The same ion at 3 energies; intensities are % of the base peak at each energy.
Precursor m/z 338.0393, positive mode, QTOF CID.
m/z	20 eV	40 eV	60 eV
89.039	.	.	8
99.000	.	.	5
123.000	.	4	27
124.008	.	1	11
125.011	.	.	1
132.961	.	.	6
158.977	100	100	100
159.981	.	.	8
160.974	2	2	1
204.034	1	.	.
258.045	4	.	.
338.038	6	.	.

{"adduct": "[M+H]+", "formula": "C13H17Cl2NO3S", "name": "N-[(3,4-dichlorophenyl)methyl]-N-ethyl-3-methanesulfonylpropanamide", "smiles": "CCN(Cc1ccc(Cl)c(Cl)c1)C(=O)CCS(C)(=O)=O"}
